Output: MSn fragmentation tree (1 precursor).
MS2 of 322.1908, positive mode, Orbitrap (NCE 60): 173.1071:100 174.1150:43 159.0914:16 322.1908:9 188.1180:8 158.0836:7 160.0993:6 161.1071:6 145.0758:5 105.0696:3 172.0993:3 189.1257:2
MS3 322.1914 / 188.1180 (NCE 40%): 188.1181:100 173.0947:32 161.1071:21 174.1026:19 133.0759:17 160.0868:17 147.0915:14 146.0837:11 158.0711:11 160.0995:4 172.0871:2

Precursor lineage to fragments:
C20H24N3O+, minus C9H10O gives C11H14N3+
{"adduct": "[M+H]+", "formula": "C20H23N3O", "name": "N-[(2-ETHYL-1-METHYL-1H-1,3-BENZODIAZOL-5-YL)METHYL]-2-(2-METHYLPHENYL)ACETAMIDE", "smiles": "CCc1nc2cc(CNC(=O)Cc3ccccc3C)ccc2n1C"}
